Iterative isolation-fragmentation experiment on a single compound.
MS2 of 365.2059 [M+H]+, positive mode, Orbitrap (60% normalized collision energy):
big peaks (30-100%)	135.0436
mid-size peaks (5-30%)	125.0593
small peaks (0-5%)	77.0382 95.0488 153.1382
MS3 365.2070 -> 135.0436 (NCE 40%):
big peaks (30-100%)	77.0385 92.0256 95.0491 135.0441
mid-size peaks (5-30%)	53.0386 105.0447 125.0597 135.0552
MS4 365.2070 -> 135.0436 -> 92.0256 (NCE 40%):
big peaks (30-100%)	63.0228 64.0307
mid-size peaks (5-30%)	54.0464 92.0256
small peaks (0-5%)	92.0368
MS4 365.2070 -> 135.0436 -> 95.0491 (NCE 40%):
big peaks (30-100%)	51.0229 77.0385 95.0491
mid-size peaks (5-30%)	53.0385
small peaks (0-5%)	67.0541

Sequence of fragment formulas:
C19H29N2O5+ -(C11H22N2O3)-> C8H7O2+ -(C2H3O)-> C6H4O+
C19H29N2O5+ -(C11H22N2O3)-> C8H7O2+ -(C2O)-> C6H7O+
1. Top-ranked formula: C19H28N2O5
2. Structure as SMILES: COC(=O)C(CC(C)C)NC(=O)CCCNC(=O)c1ccc(OC)cc1
3. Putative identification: methyl N-(4-(((4-methoxyphenyl)carbonyl)amino)butanoyl)leucinate
